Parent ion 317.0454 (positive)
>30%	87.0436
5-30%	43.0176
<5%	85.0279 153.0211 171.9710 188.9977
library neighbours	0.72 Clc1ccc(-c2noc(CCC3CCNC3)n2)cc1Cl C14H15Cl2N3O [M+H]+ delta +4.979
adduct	[M+H]+
neutral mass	316.0381
candidate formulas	C14H11F3O3S (+0.1 ppm), C13H14Cl2N2O3 (-0.1 ppm), C16H9FO6 (-0.6 ppm), C14H9ClF4N2 (-2.9 ppm), C7H8F4N6O2S (+5.0 ppm); 44 CHNOPSFCl formulas within 5 ppm
formula	C13H14Cl2N2O3
fragments	87.0436 C4H7O2+, 85.0279 C4H5O2+, 43.0176 C2H3O+
rdbe	7
smiles	CC1(CC(=O)NN=Cc2c(Cl)cccc2Cl)OCCO1
instrument	Orbitrap ID-X
collision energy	NCE 60
